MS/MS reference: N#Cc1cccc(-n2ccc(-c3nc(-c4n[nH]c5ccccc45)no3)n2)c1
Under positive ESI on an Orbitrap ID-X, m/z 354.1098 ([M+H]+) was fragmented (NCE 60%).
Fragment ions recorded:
30-100%: m/z 214.0610 159.0550 141.0444
5-30%: m/z 196.0505 169.0508 167.0477 130.0397 114.0336
